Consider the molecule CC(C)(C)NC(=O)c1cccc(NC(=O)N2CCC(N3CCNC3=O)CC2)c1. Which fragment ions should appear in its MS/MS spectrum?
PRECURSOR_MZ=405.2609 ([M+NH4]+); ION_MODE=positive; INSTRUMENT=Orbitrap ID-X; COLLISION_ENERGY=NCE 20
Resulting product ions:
170.1286|9, 196.1079|100, 214.1190|2, 332.1715|25, 388.2337|31
